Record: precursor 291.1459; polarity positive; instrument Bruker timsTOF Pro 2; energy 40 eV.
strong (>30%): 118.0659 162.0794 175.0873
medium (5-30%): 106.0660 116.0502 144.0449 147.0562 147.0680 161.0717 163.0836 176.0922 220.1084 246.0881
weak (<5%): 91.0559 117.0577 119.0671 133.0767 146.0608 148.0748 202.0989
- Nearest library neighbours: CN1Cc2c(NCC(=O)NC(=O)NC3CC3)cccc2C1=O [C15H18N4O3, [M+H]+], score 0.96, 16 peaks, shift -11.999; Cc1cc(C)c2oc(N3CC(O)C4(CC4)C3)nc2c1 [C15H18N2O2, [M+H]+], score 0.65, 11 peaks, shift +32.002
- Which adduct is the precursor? [M+H]+
- What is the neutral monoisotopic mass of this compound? 290.1379
- Candidate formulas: C14H18N4O3 (+2.5 ppm), C12H20F2N4S (+3.3 ppm), C11H22ClF3N2O (+4.6 ppm), C9H18F4N4O2 (+7.0 ppm), C11H22N4O3S (-9.1 ppm); 19 CHNOPSFCl formulas within 10 ppm
- Empirical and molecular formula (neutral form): C14H18N4O3
- Annotated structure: CCNC(=O)NC(=O)CNc1cccc2c1CN(C)C2=O
- What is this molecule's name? 3-ethyl-1-{2-[(2-methyl-1-oxo-2,3-dihydro-1H-isoindol-4-yl)amino]acetyl}urea
